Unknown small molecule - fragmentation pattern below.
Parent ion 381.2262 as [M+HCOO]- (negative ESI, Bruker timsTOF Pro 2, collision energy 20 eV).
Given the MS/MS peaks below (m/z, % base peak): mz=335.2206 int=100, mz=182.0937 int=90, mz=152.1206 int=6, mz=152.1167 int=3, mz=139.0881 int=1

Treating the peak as [M+HCOO]- leaves a neutral of 381.2262 - 44.9982 = 336.2280 Da.
Formula: C16H28N6O2, +1.9 ppm, RDBE 6 (one of 20 candidates at 10 ppm).
Taking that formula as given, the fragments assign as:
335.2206 C16H27N6O2-, loss of formic acid from the adduct (CH2O2)
182.0937 C8H12N3O2-, loss of C9H17N3O2
152.1206 C8H14N3-, loss of C9H15N3O4
Product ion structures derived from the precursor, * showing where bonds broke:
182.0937 *C(=O)NC1CCN(CC(N)=O)CC1
152.1206 *Nc1cc(C(C)(C)C)nn1C
Final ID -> Cn1nc(C(C)(C)C)cc1NC(=O)NC1CCN(CC(N)=O)CC1 | C16H28N6O2
